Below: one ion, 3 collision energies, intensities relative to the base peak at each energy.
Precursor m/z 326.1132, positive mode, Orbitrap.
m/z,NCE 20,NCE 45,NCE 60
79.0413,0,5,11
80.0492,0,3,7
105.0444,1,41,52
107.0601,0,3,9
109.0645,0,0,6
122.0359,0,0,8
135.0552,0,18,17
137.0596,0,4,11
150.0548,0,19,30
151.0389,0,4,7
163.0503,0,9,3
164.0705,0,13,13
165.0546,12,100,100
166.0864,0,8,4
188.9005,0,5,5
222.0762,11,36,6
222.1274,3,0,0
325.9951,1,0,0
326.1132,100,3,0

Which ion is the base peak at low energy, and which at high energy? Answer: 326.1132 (C17H16N3O4+) and 165.0546 (C9H9O3+), respectively.
Question: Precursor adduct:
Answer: [M+H]+
Question: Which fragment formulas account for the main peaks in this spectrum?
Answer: 165.0546 C9H9O3+, 164.0705 C9H10NO2+, 150.0548 C8H8NO2+, 137.0596 C8H9O2+, 79.0413 C5H5N+
Question: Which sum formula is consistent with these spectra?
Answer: C17H15N3O4
Question: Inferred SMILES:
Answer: O(C)c1cc(OC)ccc1C(=O)Nc1cc(-c2cccnc2)no1
Question: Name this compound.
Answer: 2,4-DIMETHOXY-N-[3-(PYRIDIN-3-YL)-1,2-OXAZOL-5-YL]BENZAMIDE
